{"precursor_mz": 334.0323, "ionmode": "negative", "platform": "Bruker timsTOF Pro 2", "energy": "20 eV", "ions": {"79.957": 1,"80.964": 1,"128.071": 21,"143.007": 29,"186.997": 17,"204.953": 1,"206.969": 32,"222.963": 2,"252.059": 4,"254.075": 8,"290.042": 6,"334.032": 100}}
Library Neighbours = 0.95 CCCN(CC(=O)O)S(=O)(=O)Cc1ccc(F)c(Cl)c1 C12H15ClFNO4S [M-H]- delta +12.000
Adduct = [M-H]-
Formula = C13H15ClFNO4S
Smiles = C1CCCC(C(=O)O)N1S(=O)(=O)Cc1ccc(Cl)c(F)c1
